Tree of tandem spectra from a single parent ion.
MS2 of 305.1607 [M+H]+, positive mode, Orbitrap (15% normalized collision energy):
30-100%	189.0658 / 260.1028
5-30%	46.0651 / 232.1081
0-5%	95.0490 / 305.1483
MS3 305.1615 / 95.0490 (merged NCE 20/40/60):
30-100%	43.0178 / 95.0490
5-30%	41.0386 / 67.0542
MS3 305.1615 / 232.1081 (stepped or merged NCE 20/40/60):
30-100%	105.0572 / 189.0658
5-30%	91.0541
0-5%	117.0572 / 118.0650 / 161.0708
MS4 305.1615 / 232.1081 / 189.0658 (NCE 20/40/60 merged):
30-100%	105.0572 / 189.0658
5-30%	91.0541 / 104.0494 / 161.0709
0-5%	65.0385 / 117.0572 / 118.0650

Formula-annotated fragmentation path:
C15H21N4O3+, minus C3H7NO gives C12H14N3O2+, minus C2H5N gives C10H9N2O2+
- What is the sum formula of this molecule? C15H20N4O3
- Structure, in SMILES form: O=C1NCCN1c1ccc(C(=O)NC(C)C(=O)N(C)C)cc1
